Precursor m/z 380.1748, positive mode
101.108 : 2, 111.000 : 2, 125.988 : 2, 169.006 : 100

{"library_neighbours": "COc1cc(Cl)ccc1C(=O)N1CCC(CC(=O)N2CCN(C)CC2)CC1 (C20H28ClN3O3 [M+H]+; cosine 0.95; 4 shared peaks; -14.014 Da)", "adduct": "[M+H]+", "candidate_formulas": "C19H26ClN3O3 (+3.3 ppm), C15H30ClF3NO2P (+5.4 ppm), C17H25ClF3N3O (+9.8 ppm); 76 CHNOPSFCl formulas within 10 ppm", "formula": "C19H26ClN3O3", "rdbe": "8", "groups": "amide; methoxy; tertiary amine; benzene ring; piperidine; piperazine; aryl chloride", "smiles": "COc1cc(Cl)ccc1C(=O)N1CCC(C(=O)N2CCN(C)CC2)CC1", "instrument": "Bruker timsTOF Pro 2", "collision_energy": "40 eV", "ccs": "187.3"}
